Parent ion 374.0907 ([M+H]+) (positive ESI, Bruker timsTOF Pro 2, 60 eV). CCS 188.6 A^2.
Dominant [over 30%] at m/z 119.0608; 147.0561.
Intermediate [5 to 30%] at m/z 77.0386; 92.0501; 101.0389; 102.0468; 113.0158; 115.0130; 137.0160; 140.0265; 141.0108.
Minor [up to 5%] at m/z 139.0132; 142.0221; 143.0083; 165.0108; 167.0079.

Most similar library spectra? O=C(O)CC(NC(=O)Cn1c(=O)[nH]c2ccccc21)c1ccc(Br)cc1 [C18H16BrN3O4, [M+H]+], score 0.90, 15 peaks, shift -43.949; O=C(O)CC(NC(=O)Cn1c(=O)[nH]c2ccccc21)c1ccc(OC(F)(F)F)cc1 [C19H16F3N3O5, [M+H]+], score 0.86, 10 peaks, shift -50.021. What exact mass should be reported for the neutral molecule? 373.0829. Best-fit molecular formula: C18H16ClN3O4. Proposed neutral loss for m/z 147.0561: C10H10ClNO3. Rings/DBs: 12. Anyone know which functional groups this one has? carboxylic acid; amide; benzene ring; imidazole; aryl chloride. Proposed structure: n1(CC(=O)NC(CC(=O)O)c2cccc(Cl)c2)c(=O)[nH]c2ccccc21.
